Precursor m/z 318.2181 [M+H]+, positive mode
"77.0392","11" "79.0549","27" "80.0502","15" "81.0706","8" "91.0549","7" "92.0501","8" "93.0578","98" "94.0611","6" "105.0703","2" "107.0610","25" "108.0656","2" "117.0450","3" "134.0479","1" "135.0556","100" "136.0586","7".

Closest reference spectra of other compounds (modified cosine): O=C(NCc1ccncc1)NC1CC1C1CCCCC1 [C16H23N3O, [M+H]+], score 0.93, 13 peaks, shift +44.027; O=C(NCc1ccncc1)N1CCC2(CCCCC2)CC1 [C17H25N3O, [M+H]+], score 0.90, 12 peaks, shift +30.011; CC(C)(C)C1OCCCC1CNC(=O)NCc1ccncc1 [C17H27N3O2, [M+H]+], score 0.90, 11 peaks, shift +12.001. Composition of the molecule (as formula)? C18H27N3O2. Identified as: 3-{3-ethoxyspiro[3.4]octan-1-yl}-3-methyl-1-[(pyridin-4-yl)methyl]urea. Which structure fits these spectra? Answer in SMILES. CCOC1CC(N(C)C(=O)NCc2ccncc2)C12CCCC2. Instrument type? Bruker timsTOF Pro 2. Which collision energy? 60 eV. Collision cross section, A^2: 185.2.
